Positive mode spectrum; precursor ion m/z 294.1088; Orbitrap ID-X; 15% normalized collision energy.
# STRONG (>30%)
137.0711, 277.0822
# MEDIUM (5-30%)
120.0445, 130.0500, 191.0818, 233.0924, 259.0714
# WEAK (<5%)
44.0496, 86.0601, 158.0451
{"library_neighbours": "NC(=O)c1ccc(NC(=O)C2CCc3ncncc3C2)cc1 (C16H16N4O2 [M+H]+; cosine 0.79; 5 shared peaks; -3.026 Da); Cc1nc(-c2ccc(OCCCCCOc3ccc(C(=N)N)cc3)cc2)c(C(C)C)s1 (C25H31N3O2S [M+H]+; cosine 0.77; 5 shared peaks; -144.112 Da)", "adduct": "[M+H]+", "neutral_mass": "293.1012", "candidate_formulas": "C12H21FNO2PS (+0.2 ppm), C13H21ClFNOS (-0.4 ppm), C13H15N3O5 (+1.2 ppm), C11H17F2N3O2S (+1.9 ppm), C6H18ClF2N7S (+4.9 ppm); 17 CHNOPSFCl formulas within 5 ppm", "formula": "C13H15N3O5", "class": "Benzenoids / Benzene and substituted derivatives", "np_class": "Alkaloids > Anthranilic acid alkaloids", "groups": "carboxylic acid; amide; benzene ring", "name": "3-[[1-(2-carbamoylanilino)-1-oxopropan-2-yl]amino]-3-oxopropanoic acid", "smiles": "CC(NC(=O)CC(=O)O)C(=O)Nc1ccccc1C(N)=O", "reported_from": "Penicillium chrysogenum"}
